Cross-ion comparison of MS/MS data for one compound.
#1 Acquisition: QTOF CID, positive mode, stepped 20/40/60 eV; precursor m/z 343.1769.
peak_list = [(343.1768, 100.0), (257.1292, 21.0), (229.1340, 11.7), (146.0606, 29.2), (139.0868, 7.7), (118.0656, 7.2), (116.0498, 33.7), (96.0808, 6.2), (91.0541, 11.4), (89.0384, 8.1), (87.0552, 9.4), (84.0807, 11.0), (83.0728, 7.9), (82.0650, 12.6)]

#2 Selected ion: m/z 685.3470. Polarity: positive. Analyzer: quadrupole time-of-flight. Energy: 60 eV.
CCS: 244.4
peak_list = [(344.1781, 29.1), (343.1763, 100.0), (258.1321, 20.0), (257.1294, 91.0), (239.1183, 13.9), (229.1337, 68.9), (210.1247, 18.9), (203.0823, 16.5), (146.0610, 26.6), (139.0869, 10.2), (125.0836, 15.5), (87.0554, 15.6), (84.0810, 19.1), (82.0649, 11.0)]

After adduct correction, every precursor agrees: 342.1696 from 343.1769 as [M+H]+; 342.1699 from 685.3470 as [2M+H]+.
{"formula": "C18H22N4O3", "fragments": "from the [2M+H]+ precursor, 343.1763 C18H23N4O3+, 257.1294 C15H17N2O2+, 229.1337 C14H17N2O+, 146.0610 C9H8NO+, 84.0810 C5H10N+", "smiles": "N#CCc1ccc(OCC(=O)N2CCC(N3CCNC3=O)CC2)cc1"}
